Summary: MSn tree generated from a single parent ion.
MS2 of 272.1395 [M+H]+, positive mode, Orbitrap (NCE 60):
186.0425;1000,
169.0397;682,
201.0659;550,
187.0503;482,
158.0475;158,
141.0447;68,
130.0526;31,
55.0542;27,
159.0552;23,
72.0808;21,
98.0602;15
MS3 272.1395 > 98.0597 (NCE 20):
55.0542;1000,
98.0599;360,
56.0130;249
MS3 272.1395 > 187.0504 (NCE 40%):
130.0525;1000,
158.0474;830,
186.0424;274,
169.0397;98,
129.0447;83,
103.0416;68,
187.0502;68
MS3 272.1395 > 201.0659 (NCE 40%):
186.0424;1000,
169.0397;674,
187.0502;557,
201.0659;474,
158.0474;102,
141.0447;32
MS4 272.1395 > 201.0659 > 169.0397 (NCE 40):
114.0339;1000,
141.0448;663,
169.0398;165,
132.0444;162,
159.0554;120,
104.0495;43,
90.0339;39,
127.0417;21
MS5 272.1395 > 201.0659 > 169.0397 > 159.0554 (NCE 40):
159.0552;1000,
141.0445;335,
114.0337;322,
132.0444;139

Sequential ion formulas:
C15H18N3O2+ -(C10H10N2O)-> C5H8NO+
C15H18N3O2+ -(C5H11N)-> C10H7N2O2+
C15H18N3O2+ -(C4H9N)-> C11H9N2O2+ -(CH4O)-> C10H5N2O+
Question: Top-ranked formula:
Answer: C15H17N3O2
Question: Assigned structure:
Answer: COc1ccc2cc(NC(=O)N3CCCC3)ccc2n1
